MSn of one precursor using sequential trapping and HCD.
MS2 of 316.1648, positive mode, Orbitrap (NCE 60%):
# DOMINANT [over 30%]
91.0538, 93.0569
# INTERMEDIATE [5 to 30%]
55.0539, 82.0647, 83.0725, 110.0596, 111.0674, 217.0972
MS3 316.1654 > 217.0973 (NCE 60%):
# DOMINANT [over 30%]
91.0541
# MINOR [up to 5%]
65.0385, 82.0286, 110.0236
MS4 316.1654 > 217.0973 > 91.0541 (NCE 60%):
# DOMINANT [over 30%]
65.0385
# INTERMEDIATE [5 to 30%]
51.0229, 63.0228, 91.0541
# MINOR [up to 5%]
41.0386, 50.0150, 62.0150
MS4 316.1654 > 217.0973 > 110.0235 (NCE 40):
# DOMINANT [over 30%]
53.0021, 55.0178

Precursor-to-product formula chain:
C17H22N3O3+ -(C5H9NO)-> C12H13N2O2+ -(C5H6N2O2)-> C7H7+
C17H22N3O3+ -(C5H9NO)-> C12H13N2O2+ -(C7H9N)-> C5H4NO2+
Note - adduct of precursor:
[M+H]+
Based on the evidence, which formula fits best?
C17H21N3O3
Chemotaxonomic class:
Organic acids and derivatives > Carboxylic acids and derivatives > Amino acids, peptides, and analogues
What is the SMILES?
C(c1ccccc1)N1C(=O)CC(N2CCC(C(N)=O)CC2)C1=O
